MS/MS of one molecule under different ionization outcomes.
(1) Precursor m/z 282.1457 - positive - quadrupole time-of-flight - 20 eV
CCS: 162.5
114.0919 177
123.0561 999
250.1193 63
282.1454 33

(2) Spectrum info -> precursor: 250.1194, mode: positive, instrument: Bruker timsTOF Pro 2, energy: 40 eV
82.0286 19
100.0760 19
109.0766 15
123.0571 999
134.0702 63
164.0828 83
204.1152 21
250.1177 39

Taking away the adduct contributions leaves 281.1384 from 282.1457 as [M+H]+, 281.1383 from 250.1194 as [M+H-CH3OH]+.
State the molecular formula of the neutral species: C13H19N3O4
What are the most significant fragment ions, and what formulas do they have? from the [M+H]+ precursor, 250.1193 C12H16N3O3+; 123.0561 C6H7N2O+; 114.0919 C6H12NO+
What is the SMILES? C(OC)C1(C(=O)O)CCCN1C(=O)c1cn(C)nc1C
